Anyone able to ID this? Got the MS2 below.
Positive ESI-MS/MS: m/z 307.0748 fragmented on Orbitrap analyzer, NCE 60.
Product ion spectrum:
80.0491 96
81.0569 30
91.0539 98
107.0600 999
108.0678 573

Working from [M+H]+: M = 307.0748 - 1.0073 = 306.0675 Da.
How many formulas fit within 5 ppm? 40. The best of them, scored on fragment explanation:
C14H14N2O4S +0.3 ppm, 100%
C17H11ClN4 +1.0 ppm, 100%
C15H10N6S -4.1 ppm, 100%
C16H16Cl2N2 -5.0 ppm, 100%
Explained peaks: C14H14N2O4S ties C17H11ClN4. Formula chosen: C14H14N2O4S (+0.3 ppm, RDBE 9).
Assign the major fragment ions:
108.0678 C6H8N2+, loss of C8H7O4S
107.0600 C6H7N2+, loss of C8H8O4S
91.0539 C7H7+, loss of C7H8N2O4S
Proposed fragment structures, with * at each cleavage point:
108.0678 *Nc1ccc(N)cc1
107.0600 *Nc1ccc(N)cc1
Pretty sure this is N-(4-aminophenyl)-2,3-dihydro-1,4-benzodioxine-6-sulfonamide, C14H14N2O4S, SMILES Nc1ccc(NS(=O)(=O)c2ccc3c(c2)OCCO3)cc1.
